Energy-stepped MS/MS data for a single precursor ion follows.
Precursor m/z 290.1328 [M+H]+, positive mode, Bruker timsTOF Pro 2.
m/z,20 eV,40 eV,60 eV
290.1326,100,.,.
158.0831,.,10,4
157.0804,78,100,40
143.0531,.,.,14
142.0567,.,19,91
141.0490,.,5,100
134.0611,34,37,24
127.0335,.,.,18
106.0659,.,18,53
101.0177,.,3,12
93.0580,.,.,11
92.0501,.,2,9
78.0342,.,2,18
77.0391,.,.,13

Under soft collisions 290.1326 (C15H20N3OS+) leads; under hard collisions 141.0490 (C6H9N2S+) leads.
FRAGMENTS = 157.0804 C7H13N2S+; 142.0567 C6H10N2S+; 141.0490 C6H9N2S+; 134.0611 C8H8NO+; 127.0335 C5H7N2S+; 106.0659 C7H8N+; 101.0177 C3H5N2S+; 93.0580 C6H7N+
FORMULA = C15H19N3OS
SMILES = CC(C)(C)c1csc(NC(=O)CCc2cccnc2)n1
NAME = N-(4-tert-butyl-1,3-thiazol-2-yl)-3-(pyridin-3-yl)propanamide
